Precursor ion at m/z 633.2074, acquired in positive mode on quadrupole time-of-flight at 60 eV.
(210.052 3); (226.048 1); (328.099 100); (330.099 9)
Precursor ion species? [2M+Na]+. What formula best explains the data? C16H19NO3S. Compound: N-[4-hydroxy-3-(methylsulfanyl)butan-2-yl]-3-phenylfuran-2-carboxamide. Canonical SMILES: CSC(CO)C(C)NC(=O)c1occc1-c1ccccc1.
